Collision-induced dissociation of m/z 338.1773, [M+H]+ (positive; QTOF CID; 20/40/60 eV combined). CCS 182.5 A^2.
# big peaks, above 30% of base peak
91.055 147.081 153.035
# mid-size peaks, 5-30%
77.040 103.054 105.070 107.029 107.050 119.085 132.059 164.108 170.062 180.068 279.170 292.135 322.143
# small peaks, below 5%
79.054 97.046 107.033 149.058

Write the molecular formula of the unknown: C18H24FNO4
SMILES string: CCOC1CC(NC(=O)c2ccc(CO)c(F)c2)C12CCOCC2
